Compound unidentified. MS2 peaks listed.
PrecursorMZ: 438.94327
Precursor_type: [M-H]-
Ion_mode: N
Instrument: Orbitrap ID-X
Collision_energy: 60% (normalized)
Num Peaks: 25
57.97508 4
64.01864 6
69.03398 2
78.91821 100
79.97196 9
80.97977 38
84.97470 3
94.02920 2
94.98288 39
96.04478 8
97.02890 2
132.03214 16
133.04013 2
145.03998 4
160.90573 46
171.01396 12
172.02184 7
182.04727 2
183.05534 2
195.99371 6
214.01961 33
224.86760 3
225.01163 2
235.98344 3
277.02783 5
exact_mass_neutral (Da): 439.9500. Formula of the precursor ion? C16H12BrN2O4S2-. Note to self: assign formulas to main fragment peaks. 160.90573 C4H2BrS-, 80.97977 C4HS-, 78.91821 Br-. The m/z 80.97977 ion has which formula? C4HS-. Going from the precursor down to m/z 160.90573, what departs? C12H10N2O4S. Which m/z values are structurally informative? 78.91821 = bromide. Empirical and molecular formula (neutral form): C16H13BrN2O4S2. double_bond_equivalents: 11. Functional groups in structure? amide, aniline nitrogen, sulfonamide, benzene ring, furan, thiophene, aryl bromide. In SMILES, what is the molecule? O=C(NCc1ccco1)c1ccccc1NS(=O)(=O)c1ccc(Br)s1.
